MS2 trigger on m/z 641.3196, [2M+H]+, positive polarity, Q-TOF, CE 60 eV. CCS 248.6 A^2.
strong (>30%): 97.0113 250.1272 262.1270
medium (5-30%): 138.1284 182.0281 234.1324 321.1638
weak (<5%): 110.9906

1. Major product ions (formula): 262.1270 C15H20NOS+; 250.1272 C14H20NOS+; 97.0113 C5H5S+
2. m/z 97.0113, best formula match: C5H5S+
3. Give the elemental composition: C17H24N2O2S
4. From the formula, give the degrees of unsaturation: 7
5. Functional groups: amide; piperidine; thiophene
6. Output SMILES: CC(=O)NCc1ccc(C(=O)N2CCC(C)C3(CCC3)C2)s1
